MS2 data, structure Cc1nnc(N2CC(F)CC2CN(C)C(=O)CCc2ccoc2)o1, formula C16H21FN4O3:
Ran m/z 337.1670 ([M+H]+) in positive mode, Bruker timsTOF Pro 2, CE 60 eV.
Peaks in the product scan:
80.051 273
81.035 471
82.066 143 C5H8N+
83.025 355
88.057 121 C4H7FN+
93.046 74
94.066 105
95.050 245
96.082 237 C6H10N+
102.072 311 C5H9FN+
113.052 199
114.068 63 C4H8N3O+
136.088 78
153.114 248
156.094 445 C7H11FN3+
159.094 58 C7H12FN2O+
173.121 999 C7H14FN4+
177.114 169
184.089 72 C8H11FN3O+
197.121 194 C9H14FN4+
CCS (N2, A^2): 174.0
